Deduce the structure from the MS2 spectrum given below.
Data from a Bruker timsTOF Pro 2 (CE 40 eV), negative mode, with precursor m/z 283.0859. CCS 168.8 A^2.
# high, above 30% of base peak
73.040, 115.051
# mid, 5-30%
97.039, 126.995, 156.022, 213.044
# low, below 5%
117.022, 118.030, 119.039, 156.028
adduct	[M-H]-
formula	C13H17ClN2O3
smiles	O=C(C)NCC(=O)NCc1ccc(Cl)cc1OCC
